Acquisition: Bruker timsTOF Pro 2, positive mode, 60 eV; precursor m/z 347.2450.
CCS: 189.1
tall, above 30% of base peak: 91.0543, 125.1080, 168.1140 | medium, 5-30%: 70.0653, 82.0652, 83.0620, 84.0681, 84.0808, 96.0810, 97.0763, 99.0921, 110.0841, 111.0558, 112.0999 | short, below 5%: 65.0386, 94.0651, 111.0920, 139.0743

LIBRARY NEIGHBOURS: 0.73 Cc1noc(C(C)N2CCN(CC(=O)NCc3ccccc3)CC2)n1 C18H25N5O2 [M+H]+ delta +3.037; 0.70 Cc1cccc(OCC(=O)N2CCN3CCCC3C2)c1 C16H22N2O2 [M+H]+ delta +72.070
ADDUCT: [M+H]+
FORMULA: C19H30N4O2
PRECURSOR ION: C19H31N4O2+
FRAGMENTS: 168.1140 C8H14N3O+, 125.1080 C7H13N2+, 111.0558 C5H7N2O+, 91.0543 C7H7+, 82.0652 C5H8N+
DIAGNOSTIC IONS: 91.0543 = benzyl/tropylium
RDBE: 7
SMILES: CC(C)(O)CN(Cc1ccccc1)C(=O)NCC1CN2CCN1CC2
